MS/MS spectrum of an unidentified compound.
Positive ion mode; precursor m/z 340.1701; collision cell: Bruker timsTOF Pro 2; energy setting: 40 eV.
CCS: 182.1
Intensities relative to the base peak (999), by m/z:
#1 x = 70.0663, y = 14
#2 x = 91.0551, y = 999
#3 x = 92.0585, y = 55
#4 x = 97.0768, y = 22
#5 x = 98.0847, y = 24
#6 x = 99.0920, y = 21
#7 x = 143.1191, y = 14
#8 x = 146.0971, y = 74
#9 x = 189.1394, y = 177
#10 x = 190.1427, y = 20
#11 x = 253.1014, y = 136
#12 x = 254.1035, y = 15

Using [M+H]+, the arithmetic 340.1701 - 1.0073 gives 339.1628 Da for M.
Of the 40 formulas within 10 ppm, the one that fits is C16H25N3O3S (+3.4 ppm, RDBE 6).
Main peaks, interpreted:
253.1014 C12H17N2O2S+, loss of C4H9NO
91.0551 C7H7+, loss of C9H19N3O3S; benzyl/tropylium
Pieces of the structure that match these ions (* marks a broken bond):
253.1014 *CN1CCN(S(=O)(=O)Cc2ccccc2)CC1
91.0551 *Cc1ccccc1
Verdict: CN(C)C(=O)CCN1CCN(S(=O)(=O)Cc2ccccc2)CC1 (formula C16H25N3O3S).
